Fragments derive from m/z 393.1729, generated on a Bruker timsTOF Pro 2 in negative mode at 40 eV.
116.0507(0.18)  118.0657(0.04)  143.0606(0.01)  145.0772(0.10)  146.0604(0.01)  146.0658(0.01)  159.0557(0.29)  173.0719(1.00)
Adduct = [M-H]-
Formula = C22H23FN4O2
Fragments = 173.0719 C10H9N2O-; 159.0557 C9H7N2O-; 116.0507 C8H6N-
Groups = amide; aniline nitrogen; benzene ring; pyrrolidine; pyrimidine; aryl fluoride
Smiles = Cc1cccc2c(=O)n(CC(=O)NCC3CCN(c4ccc(F)cc4)C3)cnc12
